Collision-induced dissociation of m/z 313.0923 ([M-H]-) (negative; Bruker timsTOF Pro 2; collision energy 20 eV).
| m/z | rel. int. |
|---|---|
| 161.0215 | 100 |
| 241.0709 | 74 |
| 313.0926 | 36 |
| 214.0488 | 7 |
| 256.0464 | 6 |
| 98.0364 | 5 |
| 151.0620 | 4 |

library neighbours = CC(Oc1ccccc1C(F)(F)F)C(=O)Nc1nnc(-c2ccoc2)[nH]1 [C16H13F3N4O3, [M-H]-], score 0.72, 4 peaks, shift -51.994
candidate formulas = C13H13F3N4O2 (+1.6 ppm), C14H18O8 (-1.9 ppm), C11H19FO9 (-5.5 ppm), C13H25Cl2O2P (+8.5 ppm), C11H12F6N4 (+9.4 ppm); 54 CHNOPSFCl formulas within 10 ppm
formula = C13H13F3N4O2
smiles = CC(Oc1ccc(C(F)(F)F)cc1)C(=O)Nc1nncn1C
